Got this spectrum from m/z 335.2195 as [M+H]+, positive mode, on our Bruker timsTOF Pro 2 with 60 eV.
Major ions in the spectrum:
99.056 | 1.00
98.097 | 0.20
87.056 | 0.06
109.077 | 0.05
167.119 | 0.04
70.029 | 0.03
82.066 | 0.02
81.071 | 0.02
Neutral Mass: 334.2117
Precursor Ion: C16H27N6O2+
Fragments: 99.056 C4H7N2O+; 98.097 C6H12N+; 87.056 C3H7N2O+
Formula: C16H26N6O2
Rdbe: 7
Groups: urea; piperidine; pyrazole
Smiles: Cn1cc(CCNC(=O)N2CCC(CN3CCNC3=O)CC2)cn1
